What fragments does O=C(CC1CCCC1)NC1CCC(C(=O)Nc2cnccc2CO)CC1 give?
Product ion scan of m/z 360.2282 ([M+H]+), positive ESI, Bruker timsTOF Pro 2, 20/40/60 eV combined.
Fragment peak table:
large [above 30% of base peak]: 107.0610; 126.0916; 254.1759; 360.2295
medium [5-30%]: 80.0504; 81.0707; 83.0866; 144.1022
small [below 5%]: 125.0712
